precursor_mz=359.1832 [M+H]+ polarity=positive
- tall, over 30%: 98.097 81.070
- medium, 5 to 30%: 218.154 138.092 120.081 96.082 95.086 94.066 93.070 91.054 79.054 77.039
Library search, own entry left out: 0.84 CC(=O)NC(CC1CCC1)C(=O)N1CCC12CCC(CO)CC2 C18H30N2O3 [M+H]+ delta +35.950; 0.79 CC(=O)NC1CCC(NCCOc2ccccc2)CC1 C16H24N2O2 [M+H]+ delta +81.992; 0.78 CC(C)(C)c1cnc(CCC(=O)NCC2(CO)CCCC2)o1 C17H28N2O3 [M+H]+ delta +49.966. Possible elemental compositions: C9H24ClFN10O2 (+0.8 ppm), C14H23FN6O4 (-1.6 ppm), C17H22N6O3 (+1.6 ppm); 63 CHNOPSFCl formulas within 10 ppm. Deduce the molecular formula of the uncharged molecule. C17H22N6O3. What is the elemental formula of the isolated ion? C17H23N6O3+. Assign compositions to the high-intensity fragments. 218.154 C14H20NO+; 138.092 C8H12NO+; 98.097 C6H12N+; 93.070 C7H9+; 91.054 C7H7+; 81.070 C6H9+; 79.054 C6H7+; 77.039 C6H5+. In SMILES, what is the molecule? C#CCCC1(CCC(=O)NC2CCCCC2n2cc(C(=O)O)nn2)N=N1. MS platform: Bruker timsTOF Pro 2. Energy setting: 20/40/60 eV combined. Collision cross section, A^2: 178.5.
